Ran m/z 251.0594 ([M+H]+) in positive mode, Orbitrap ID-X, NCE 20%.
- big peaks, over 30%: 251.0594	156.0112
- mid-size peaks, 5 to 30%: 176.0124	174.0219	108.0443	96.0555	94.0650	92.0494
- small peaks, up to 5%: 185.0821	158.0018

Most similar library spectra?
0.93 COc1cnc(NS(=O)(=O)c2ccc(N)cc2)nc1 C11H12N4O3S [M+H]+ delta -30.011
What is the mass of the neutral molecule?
250.0524
Which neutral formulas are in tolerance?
C9H12ClFN2O3 (+0.3 ppm), C8H12FN2O4P (+1.0 ppm), C10H10N4O2S (-1.3 ppm), C11H16Cl2O2 (-2.4 ppm); 16 CHNOPSFCl formulas within 5 ppm
What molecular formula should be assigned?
C10H10N4O2S
Fragment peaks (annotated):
156.0112 C6H6NO2S+, 96.0555 C4H6N3+, 94.0650 C6H8N+
Assigned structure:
Nc1ccc(S(=O)(=O)Nc2ncccn2)cc1
Record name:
sulfadiazine
